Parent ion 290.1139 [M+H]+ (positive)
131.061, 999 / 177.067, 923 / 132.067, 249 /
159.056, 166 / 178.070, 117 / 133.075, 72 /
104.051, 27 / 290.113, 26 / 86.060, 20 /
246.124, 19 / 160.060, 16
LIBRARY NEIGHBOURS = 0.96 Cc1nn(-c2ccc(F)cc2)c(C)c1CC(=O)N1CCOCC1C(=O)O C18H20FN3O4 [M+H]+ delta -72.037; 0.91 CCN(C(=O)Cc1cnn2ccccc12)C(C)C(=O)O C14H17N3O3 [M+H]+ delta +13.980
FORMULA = C14H15N3O4
SMILES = O=C(O)C1COCCN1C(=O)Cc1c[nH]c2ncccc12
INSTRUMENT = Bruker timsTOF Pro 2
COLLISION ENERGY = 40 eV
CCS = 167.4
